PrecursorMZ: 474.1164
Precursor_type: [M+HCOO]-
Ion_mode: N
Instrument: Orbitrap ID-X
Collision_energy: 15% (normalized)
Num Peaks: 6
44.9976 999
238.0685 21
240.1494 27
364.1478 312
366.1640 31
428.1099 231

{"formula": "C21H23N3O3S2", "smiles": "CC1=C(c2ccccc2)S(=O)(=O)N=C1N1CCCN(C(=O)Cc2cccs2)CC1", "name": "1-[4-(4-METHYL-1,1-DIOXIDO-5-PHENYL-3-ISOTHIAZOLYL)-1,4-DIAZEPAN-1-YL]-2-(2-THIENYL)ETHANONE"}
